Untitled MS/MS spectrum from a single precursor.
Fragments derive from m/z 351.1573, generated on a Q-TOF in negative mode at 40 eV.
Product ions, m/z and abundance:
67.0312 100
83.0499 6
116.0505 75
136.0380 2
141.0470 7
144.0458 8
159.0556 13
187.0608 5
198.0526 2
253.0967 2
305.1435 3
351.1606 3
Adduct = [M-H]-
Neutral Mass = 352.1648
Precursor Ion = C18H19N6O2-
Fragments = 144.0458 C9H6NO-; 116.0505 C8H6N-; 83.0499 C5H7O-; 67.0312 C3H3N2-
Formula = C18H20N6O2
Rdbe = 12
Groups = amide, alcohol, benzene ring, imidazole
Smiles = O=C(NC1CC(Cn2ccnc2)CC1O)c1ccc(-n2ccnn2)cc1
